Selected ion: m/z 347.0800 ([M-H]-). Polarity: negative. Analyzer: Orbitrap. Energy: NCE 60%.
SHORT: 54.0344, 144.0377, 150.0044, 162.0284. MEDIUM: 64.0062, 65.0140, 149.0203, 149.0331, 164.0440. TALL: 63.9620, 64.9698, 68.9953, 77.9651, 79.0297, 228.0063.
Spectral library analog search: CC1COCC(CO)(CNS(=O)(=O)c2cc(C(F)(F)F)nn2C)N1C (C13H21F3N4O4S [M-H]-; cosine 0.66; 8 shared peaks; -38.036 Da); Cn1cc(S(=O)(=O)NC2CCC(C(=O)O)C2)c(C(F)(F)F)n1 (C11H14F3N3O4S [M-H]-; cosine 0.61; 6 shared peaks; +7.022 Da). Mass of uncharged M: 348.0868. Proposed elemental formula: C13H15F3N4O2S. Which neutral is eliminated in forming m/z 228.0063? C8H9N. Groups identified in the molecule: sulfonamide; pyridine; pyrazole; trifluoromethyl. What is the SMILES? c1(C(F)(F)F)cc(S(=O)(=O)NCCCc2ccccn2)n(C)n1.
